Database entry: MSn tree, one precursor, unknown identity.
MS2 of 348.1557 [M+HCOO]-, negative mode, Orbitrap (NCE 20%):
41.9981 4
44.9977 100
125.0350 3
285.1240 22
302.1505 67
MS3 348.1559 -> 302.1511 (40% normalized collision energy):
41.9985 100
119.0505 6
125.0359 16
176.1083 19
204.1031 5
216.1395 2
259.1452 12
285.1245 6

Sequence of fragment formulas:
C17H22N3O5- -(CH2O2)-> C16H20N3O3-
formula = C16H21N3O3
smiles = N(C(N)=O)C1(C(=O)N2CCC(c3ccc(O)cc3)CC2)CC1
